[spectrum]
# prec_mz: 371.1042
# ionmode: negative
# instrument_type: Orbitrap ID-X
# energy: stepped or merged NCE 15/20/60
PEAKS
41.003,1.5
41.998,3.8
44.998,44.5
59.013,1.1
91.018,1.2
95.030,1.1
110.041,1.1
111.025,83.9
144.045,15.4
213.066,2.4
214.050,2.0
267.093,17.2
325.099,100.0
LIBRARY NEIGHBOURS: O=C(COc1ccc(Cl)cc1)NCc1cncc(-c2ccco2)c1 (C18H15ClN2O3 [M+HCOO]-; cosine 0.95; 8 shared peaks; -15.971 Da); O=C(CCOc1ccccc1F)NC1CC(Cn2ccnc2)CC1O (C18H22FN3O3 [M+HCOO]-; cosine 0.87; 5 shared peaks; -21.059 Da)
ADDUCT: [M+HCOO]-
CANDIDATE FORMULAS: C18H15FN2O3 (-2.1 ppm), C13H24ClO5P (+3.1 ppm), C19H19O3P (-3.6 ppm), C16H15ClN6 (+4.1 ppm), C11H15FN8OS (-4.2 ppm); 33 CHNOPSFCl formulas within 5 ppm
FORMULA: C18H15FN2O3
SMILES: O=C(COc1ccc(F)cc1)NCc1ccnc(-c2ccco2)c1
